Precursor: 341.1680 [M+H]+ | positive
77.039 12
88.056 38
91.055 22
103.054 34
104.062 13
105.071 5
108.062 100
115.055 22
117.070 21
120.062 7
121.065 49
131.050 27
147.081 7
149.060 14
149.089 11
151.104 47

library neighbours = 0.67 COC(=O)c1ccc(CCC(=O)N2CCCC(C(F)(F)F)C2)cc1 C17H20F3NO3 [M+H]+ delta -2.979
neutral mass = 340.1598
candidate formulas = C10H22F2N8OS (+0.6 ppm), C17H22F2N2O3 (+2.6 ppm), C19H29ClOS (-6.0 ppm); 45 CHNOPSFCl formulas within 10 ppm
formula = C17H22F2N2O3
fragments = 151.104 C6H13F2N2+, 121.065 C8H9O+, 117.070 C9H9+, 115.055 C9H7+, 108.062 C4H8F2N+, 103.054 C8H7+, 91.055 C7H7+, 88.056 C4H7FN+
groups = ester, amide, methoxy, tertiary amine, benzene ring, piperazine
smiles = COC(=O)c1ccc(CCC(=O)N2CCN(CC(F)F)CC2)cc1
name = methyl 4-{3-[4-(2,2-difluoroethyl)piperazin-1-yl]-3-oxopropyl}benzoate
instrument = Bruker timsTOF Pro 2
collision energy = 60 eV
ccs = 170.6
